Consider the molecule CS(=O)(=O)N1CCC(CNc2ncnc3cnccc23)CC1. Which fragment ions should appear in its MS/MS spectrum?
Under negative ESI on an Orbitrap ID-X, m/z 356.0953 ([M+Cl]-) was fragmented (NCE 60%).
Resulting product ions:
+++ (30-100%): [145.0516 [C7H5N4-] 242.1412 [C13H16N5-]]
++ (5-30%): [78.9854 [CH3O2S-] 93.9963 [CH4NO2S-]]
+ (0-5%): [118.0408 158.0592 [C8H6N4-] 320.1204]
